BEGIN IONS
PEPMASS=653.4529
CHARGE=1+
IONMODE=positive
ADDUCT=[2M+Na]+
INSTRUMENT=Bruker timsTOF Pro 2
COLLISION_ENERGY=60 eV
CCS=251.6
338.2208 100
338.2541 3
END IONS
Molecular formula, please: C19H29N3O
Any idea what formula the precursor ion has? C38H58N6NaO2+
Fragmentation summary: 338.2208 C19H29N3NaO+
